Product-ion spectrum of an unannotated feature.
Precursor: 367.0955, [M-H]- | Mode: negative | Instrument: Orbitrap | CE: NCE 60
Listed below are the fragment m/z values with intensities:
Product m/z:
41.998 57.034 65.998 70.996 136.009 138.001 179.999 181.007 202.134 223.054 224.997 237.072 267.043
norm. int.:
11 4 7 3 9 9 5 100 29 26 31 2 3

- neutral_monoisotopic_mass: 368.1042
- From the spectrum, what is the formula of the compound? C16H20N2O6S
- Which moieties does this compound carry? carboxylic acid; ester; thiophene; pyrimidine
- Predicted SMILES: Cc1c(C(=O)O)sc2[nH]c(=O)n(C(C)(C)C(=O)OC(C)(C)C)c(=O)c12
